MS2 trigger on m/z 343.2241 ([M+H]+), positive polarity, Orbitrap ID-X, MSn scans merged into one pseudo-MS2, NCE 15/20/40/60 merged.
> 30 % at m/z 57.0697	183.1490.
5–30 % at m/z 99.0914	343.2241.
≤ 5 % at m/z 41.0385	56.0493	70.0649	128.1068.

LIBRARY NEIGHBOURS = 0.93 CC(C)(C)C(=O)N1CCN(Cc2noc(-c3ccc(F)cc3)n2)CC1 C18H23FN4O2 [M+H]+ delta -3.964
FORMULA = C18H26N6O
FRAGMENTS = 183.1490 C10H19N2O+; 128.1068 C7H14NO+; 99.0914 C5H11N2+; 57.0697 C4H9+; 41.0385 C3H5+
RDBE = 9
GROUPS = amide, tertiary amine, benzene ring, piperazine
SMILES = Cc1ccc(-n2nnnc2CN2CCN(C(=O)C(C)(C)C)CC2)cc1
